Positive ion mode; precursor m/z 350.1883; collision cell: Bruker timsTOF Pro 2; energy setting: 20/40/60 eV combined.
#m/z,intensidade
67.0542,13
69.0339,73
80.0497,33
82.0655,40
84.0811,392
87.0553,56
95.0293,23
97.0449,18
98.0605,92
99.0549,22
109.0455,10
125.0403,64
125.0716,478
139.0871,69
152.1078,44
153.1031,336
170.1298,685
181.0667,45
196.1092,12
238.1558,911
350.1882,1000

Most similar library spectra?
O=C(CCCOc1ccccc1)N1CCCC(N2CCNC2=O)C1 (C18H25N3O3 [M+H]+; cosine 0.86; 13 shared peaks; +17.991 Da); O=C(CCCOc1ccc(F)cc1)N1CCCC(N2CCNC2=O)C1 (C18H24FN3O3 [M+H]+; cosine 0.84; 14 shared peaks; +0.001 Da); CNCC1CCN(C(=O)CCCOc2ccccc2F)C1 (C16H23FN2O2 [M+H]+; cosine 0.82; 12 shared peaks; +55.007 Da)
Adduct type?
[M+H]+
Suggest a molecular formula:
C18H24FN3O3
State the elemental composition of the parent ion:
C18H25FN3O3+
Fragment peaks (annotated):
181.0667 C10H10FO2+; 170.1298 C8H16N3O+; 139.0871 C7H11N2O+; 125.0403 C7H6FO+; 98.0605 C5H8NO+; 87.0553 C3H7N2O+; 84.0811 C5H10N+; 69.0339 C4H5O+
Which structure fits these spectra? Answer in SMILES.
O=C(CCCOc1ccc(F)cc1)N1CCC(N2CCNC2=O)CC1
